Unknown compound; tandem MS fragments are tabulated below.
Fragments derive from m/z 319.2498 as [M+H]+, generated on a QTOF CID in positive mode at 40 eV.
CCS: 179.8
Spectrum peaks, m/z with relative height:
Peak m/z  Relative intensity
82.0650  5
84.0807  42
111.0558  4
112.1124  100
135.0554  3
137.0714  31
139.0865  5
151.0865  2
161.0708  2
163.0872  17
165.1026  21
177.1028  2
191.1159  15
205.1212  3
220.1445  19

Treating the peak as [M+H]+ leaves a neutral of 319.2498 - 1.0073 = 318.2425 Da.
My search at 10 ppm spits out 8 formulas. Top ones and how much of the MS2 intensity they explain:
C18H30N4O +1.8 ppm, 94%
C15H31FN4O2 -1.8 ppm, 55%
C16H35N2O2P -3.4 ppm, 55%
C11H27FN10 +6.6 ppm, 70%
C15H34N4OS -8.8 ppm, 55%
Looks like C18H30N4O is the answer: fragments fit, +1.8 ppm, RDBE 6.
Diagnostic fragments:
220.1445 C12H18N3O+, loss of C6H13N
165.1026 C9H13N2O+, loss of C9H18N2
137.0714 C7H9N2O+, loss of C11H22N2
112.1124 C7H14N+, loss of C11H17N3O
84.0807 C5H10N+, loss of C13H21N3O
Cleaved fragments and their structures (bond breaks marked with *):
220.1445 *CN1CCN(c2cccc(OCC)n2)CC1
137.0714 *N(*)c1cccc(OCC)n1
112.1124 *CCC1CCCN1C
84.0807 *C1CCCN1C
All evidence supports C18H30N4O with the connectivity CCOc1cccc(N2CCN(CCC3CCCN3C)CC2)n1.
